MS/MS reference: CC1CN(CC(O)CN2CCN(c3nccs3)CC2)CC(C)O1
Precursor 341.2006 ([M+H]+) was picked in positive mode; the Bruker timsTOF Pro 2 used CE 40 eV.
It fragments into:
70.0654 4 C4H8N+
80.0497 3 C5H6N+
82.0653 15 C5H8N+
84.0808 3 C5H10N+
100.0762 50 C5H10NO+
101.0176 7 C3H5N2S+
110.0969 8 C7H12N+
127.0331 27 C5H7N2S+
128.1076 100 C7H14NO+
139.0331 3 C6H7N2S+
153.0485 19 C7H9N2S+
155.0642 5 C7H11N2S+
172.1337 91 C9H18NO2+
182.0751 24 C8H12N3S+
226.1013 31 C10H16N3OS+
Collision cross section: 180.3
